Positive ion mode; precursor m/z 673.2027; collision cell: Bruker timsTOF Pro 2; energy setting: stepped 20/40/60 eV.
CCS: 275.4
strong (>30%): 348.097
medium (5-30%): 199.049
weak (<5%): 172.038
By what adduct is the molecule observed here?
[2M+Na]+
Which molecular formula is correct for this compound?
C17H15N3O4
Fragment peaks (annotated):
199.049 C9H8N2NaO2+
Any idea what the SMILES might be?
c1(-c2nonc2NC(=O)c2cccc(OC)c2)ccc(OC)cc1
Q: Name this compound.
3-methoxy-N-[4-(4-methoxyphenyl)-1,2,5-oxadiazol-3-yl]benzamide
